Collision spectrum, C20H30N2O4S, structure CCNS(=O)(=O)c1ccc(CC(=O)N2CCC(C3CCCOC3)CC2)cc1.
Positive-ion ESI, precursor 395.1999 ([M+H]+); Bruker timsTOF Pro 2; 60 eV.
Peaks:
intense (over 30%): 134.097 [C9H12N+] 170.154 [C10H20NO+]
moderate (5 to 30%): 79.055 [C6H7+] 79.981 [H2NO2S+] 81.071 [C6H9+] 82.066 [C5H8N+] 84.081 [C5H10N+] 91.055 [C7H7+] 106.066 [C7H8N+] 107.049 [C7H7O+] 119.074 [C8H9N+] 152.144 [C10H18N+] 168.139 [C10H18NO+] 286.181 [C18H24NO2+]
faint (up to 5%): 77.039 [C6H5+] 85.066 [C5H9O+] 93.070 [C7H9+] 95.086 [C7H11+] 96.081 [C6H10N+] 110.097 [C7H12N+]
Ion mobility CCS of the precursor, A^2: 208.7
